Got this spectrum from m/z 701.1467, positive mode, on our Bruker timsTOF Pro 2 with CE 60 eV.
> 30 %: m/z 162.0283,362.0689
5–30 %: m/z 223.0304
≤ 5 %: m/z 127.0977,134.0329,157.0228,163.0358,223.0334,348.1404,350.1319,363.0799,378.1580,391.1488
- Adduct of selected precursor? [2M+Na]+
- Monoisotopic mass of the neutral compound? 339.0790
- Which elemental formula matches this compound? C16H13N5O2S
- Structure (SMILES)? Cn1cnn(CC(=O)Nc2nc3c(ccc4ccccc43)s2)c1=O
